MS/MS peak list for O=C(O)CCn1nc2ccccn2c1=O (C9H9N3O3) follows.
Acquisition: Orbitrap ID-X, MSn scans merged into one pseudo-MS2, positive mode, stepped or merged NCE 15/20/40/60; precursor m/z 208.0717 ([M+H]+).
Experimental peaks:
ms2 = [
    (55.0179,113,"C3H3O+"),
    (93.0447,305),
    (94.0526,126),
    (96.0445,129),
    (136.0505,1000,"C6H6N3O+"),
    (148.0505,102,"C7H6N3O+"),
    (190.0609,698,"C9H8N3O2+"),
    (208.0716,162,"C9H10N3O3+")
]
